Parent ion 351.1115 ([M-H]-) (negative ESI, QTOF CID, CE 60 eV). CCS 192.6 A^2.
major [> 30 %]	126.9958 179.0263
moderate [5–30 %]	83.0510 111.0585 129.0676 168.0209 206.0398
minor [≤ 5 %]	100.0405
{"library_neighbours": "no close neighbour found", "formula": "C17H21ClN2O4", "groups": "amide; alcohol; benzene ring; pyrrolidine; aryl chloride", "smiles": "CC(=O)N1CC(O)CC1C(=O)NC1CCCOc2c(Cl)cccc21"}
